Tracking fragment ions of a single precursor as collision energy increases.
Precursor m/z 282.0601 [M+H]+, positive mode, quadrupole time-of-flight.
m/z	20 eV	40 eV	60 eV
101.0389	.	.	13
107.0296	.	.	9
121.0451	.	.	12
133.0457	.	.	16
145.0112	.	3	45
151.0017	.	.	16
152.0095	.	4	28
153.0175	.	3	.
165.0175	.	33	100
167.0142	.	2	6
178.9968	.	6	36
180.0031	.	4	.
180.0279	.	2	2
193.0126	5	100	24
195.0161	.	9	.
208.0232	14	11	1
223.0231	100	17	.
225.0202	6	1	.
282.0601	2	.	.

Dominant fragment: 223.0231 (C11H8FO2S+) at low energy, 165.0175 (C9H6FS+) at high energy.
Which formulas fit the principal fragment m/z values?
223.0231 C11H8FO2S+; 208.0232 C10H7FNOS+; 193.0126 C10H6FOS+; 178.9968 C9H4FOS+; 165.0175 C9H6FS+; 152.0095 C8H5FS+; 151.0017 C8H4FS+
Write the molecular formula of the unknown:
C13H12FNO3S
What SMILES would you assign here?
COC(=O)c1sc2cccc(F)c2c1CNC(C)=O
